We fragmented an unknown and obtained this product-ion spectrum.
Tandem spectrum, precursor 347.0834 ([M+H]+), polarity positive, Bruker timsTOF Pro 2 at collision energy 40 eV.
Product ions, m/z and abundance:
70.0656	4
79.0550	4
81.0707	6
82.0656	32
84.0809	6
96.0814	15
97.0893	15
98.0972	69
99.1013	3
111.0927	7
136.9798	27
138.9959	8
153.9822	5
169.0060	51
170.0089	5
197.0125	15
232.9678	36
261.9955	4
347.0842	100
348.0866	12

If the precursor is [M+H]+, then M = 347.0834 - 1.0073 = 346.0761 Da.
Within 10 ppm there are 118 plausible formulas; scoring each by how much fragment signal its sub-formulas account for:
C8H14F3N6O4P -1.4 ppm, 95%
C14H19ClN2O4S +2.1 ppm, 95%
C12H18N4O4S2 -2.4 ppm, 95%
Explained-intensity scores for C14H19ClN2O4S and C12H18N4O4S2 are indistinguishable; the molecular formula is C14H19ClN2O4S (+2.1 ppm, RDBE 6).
My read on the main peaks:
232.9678 C8H6ClO4S+, loss of C6H14N2
111.0927 C6H11N2+, loss of C8H9ClO4S
98.0972 C6H12N+, loss of C8H8ClNO4S
97.0893 C6H11N+, loss of C8H9ClNO4S
96.0814 C6H10N+, loss of C8H10ClNO4S
82.0656 C5H8N+, loss of C9H12ClNO4S
81.0707 C6H9+, loss of C8H11ClN2O4S
Fragment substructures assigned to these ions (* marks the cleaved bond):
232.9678 *S(=O)(=O)c1ccc(C(=O)OC)c(Cl)c1
111.0927 *NCC1CCCNC1
98.0972 *CC1CCCNC1
97.0893 *CC1CCCNC1
The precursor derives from methyl 2-chloro-4-{[(piperidin-3-yl)methyl]sulfamoyl}benzoate (C14H19ClN2O4S), SMILES c1c(S(=O)(=O)NCC2CCCNC2)ccc(C(=O)OC)c1Cl.
